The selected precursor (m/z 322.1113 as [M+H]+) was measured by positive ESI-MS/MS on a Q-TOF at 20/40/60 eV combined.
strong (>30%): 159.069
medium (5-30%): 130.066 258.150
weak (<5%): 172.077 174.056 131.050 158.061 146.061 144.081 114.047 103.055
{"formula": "C16H19NO4S", "smiles": "O=S(=O)(CC1CCCCO1)Nc1cccc2cccc(O)c12"}
